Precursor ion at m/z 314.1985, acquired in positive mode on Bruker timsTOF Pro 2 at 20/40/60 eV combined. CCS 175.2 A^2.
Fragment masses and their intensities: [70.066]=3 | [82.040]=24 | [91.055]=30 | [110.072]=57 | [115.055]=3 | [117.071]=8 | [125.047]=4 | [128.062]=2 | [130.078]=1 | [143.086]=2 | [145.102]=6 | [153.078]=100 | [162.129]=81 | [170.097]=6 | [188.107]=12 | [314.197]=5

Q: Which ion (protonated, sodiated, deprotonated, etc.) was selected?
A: [M+H]+
Q: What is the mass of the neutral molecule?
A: 313.1903
Q: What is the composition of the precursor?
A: C17H24N5O+
Q: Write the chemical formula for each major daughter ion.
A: 162.129 C11H16N+; 153.078 C6H9N4O+; 110.072 C5H8N3+
Q: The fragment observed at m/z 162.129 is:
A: C11H16N+
Q: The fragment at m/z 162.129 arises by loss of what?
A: C6H8N4O
Q: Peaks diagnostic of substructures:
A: 91.055 = benzyl/tropylium
Q: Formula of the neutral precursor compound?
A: C17H23N5O
Q: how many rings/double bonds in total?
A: 9
Q: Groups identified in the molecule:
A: urea; benzene ring; piperidine
Q: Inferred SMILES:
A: CCn1ncnc1CNC(=O)N1CCCC(c2ccccc2)C1
